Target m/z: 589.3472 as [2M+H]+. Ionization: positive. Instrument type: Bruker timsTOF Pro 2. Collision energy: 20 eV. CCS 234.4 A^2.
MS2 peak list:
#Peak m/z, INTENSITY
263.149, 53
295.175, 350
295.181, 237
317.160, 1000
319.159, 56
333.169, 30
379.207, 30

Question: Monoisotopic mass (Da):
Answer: 294.1692
Question: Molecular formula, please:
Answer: C14H22N4O3
